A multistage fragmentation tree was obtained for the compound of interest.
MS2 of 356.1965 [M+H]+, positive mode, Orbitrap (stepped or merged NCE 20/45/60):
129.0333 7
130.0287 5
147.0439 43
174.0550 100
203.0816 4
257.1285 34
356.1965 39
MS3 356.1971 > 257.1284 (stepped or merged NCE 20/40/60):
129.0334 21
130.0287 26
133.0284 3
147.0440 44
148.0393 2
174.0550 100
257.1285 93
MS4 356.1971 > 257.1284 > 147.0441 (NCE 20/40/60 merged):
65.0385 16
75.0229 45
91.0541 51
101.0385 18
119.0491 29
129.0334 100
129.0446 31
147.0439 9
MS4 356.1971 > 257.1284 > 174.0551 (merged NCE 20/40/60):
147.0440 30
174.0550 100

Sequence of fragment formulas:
C20H26N3O3+ -(C5H9NO)-> C15H17N2O2+ -(C5H9N)-> C10H8NO2+
Formula	C20H25N3O3
Smiles	O=C1c2ccccc2C(=O)N1CCN1CCCC(N2CCCCC2=O)C1
Name	2-(2-{2-oxo-[1,3'-bipiperidin]-1'-yl}ethyl)-2,3-dihydro-1H-isoindole-1,3-dione
